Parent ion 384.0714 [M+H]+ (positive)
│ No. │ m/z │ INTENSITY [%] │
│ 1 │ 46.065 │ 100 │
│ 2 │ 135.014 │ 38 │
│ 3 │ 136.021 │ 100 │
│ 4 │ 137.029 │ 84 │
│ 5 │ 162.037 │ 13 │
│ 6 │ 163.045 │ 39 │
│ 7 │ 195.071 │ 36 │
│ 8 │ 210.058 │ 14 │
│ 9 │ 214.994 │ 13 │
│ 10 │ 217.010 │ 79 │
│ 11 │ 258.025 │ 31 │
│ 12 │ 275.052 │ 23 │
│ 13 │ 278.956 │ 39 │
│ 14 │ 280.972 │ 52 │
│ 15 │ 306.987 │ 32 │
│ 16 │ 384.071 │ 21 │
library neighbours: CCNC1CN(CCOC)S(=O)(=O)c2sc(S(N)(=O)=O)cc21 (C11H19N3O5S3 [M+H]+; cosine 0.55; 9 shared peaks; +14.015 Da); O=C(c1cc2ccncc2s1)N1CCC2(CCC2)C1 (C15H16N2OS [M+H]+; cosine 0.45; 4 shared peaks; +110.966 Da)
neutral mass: 383.0643
formula: C12H21N3O5S3
smiles: CCNC1CN(CCCOC)S(=O)(=O)c2sc(S(N)(=O)=O)cc21
name: Brinzolamide
instrument: Orbitrap ID-X
collision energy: merged NCE 20/30/60
